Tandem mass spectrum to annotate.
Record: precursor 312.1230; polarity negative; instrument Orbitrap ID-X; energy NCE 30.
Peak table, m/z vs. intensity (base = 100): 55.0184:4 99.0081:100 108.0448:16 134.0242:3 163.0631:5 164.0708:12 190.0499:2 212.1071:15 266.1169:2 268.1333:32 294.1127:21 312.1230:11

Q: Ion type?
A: [M-H]-
Q: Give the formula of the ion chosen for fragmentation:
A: C18H18NO4-
Q: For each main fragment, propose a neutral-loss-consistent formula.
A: 294.1127 C18H16NO3-; 268.1333 C17H18NO2-; 212.1071 C14H14NO-; 164.0708 C9H10NO2-; 163.0631 C9H9NO2-; 108.0448 C6H6NO-; 99.0081 C4H3O3-; 55.0184 C3H3O-
Q: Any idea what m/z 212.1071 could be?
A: C14H14NO-
Q: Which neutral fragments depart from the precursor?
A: H2O (water) to 294.1127, CO2 (carbon dioxide) to 268.1333
Q: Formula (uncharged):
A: C18H19NO4
Q: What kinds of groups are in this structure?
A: carboxylic acid; amide; benzene ring
Q: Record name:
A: 4-oxo-4-[3-(2-phenylethoxy)anilino]butanoic acid
Q: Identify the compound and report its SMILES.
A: O=C(O)CCC(=O)Nc1cccc(OCCc2ccccc2)c1
